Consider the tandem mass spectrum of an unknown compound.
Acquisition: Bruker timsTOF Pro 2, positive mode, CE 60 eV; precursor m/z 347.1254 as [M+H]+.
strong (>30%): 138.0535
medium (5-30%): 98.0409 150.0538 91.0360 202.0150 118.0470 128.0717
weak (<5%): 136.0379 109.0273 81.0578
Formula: C12H21F3N2O4S
Smiles: CC(C)OCC(=O)N1CC(C(F)(F)F)C(S(=O)(=O)N(C)C)C1
